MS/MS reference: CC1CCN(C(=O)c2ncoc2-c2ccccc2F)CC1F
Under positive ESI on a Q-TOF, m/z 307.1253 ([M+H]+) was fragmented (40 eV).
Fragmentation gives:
big peaks, over 30%: m/z 134.0405; 162.0355; 190.0306
mid-size peaks, 5 to 30%: m/z 107.0294; 123.0244
